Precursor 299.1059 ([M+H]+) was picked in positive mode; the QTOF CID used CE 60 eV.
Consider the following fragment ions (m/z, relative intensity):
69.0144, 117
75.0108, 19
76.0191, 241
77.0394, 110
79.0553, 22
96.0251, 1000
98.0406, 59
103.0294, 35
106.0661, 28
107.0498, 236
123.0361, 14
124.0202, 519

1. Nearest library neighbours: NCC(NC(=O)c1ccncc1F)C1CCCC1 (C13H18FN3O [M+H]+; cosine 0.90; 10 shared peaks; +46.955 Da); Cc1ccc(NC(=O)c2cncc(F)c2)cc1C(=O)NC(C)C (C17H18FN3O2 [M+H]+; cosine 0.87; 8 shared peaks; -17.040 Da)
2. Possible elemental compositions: C16H14F4O (+1.8 ppm), C21H14O2 (-2.5 ppm), C14H11FN6O (+2.6 ppm), C11H23O5PS (-5.9 ppm), C11H21ClFN2O2P (-9.0 ppm); 46 CHNOPSFCl formulas within 10 ppm
3. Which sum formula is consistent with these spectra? C14H11FN6O
4. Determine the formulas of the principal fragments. 124.0202 C6H3FNO+; 103.0294 C6H3N2+; 98.0406 C5H5FN+; 96.0251 C5H3FN+
5. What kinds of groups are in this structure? amide, benzene ring, pyridine, aryl fluoride
6. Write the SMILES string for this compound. c1(Cc2nnn[nH]2)ccc(NC(=O)c2ccncc2F)cc1
